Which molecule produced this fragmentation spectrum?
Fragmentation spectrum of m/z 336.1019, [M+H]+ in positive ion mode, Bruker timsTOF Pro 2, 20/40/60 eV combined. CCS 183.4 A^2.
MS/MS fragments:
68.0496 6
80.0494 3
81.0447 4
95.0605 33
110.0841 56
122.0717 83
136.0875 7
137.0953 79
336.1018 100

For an [M+H]+ ion, the uncharged species has mass 336.1019 - 1.0073 = 335.0946 Da.
Exam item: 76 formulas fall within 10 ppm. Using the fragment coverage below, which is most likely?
C15H17N3O4S +1.9 ppm, 100%
C16H13N7S -2.1 ppm, 100%
C18H14ClN5 +2.5 ppm, 100%
The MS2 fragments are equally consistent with C15H17N3O4S and with C16H13N7S; C15H17N3O4S is the formula (+1.9 ppm, RDBE 9).
The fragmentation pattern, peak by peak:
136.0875 C7H10N3+, loss of C8H8O4S
122.0717 C6H8N3+, loss of C9H10O4S
95.0605 C5H7N2+, loss of C10H11NO4S
Possible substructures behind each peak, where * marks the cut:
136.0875 *Nc1ccc(N(C)C)nc1
95.0605 *Nc1ccc(*)nc1
What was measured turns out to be COC(=O)c1ccc(S(=O)(=O)Nc2ccc(N(C)C)nc2)cc1, i.e. C15H17N3O4S.
Heads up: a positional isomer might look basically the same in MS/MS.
